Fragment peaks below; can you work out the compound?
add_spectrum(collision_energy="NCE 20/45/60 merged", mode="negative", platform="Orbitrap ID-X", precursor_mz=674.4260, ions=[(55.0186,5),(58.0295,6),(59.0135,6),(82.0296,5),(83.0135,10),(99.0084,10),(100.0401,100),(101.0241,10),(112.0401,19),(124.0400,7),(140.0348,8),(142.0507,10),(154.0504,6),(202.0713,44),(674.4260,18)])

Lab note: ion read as [M-H]-, so M = 674.4260 + 1.0073 = 675.4333 Da.
There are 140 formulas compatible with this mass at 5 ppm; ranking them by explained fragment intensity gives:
C31H58FN7O8 +0.3 ppm, 100%
C37H56F3N5O3 -0.4 ppm, 100%
C32H62N5O8P -0.5 ppm, 100%
C33H62ClN5O7 -0.7 ppm, 100%
C38H61NO9 -2.0 ppm, 100%
Tie-break: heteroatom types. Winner C38H61NO9 (-2.0 ppm, RDBE 9); runner-up C31H58FN7O8 needs more element kinds.
Proposed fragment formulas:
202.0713 C8H12NO5-, loss of C30H48O4
142.0507 C6H8NO3-, loss of C32H52O6
112.0401 C5H6NO2-, loss of C33H54O7
100.0401 C4H6NO2-, loss of C34H54O7
99.0084 C4H3O3-, loss of C34H57NO6
Cleaved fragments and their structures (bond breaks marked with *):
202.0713 *C1OC(CO)C(O)C(O)C1NC(C)=O
100.0401 *C(O)C(*)NC(C)=O
Conclusion: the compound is CC(=O)NC1C(OC2CCC3(C)C(CCC4(C)C3CC=C3C5CC(C)(C)CCC5(C(=O)O)C(O)CC34C)C2(C)C)OC(CO)C(O)C1O, formula C38H61NO9.
What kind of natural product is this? Terpenoids; Triterpenoids; Oleanane triterpenoids
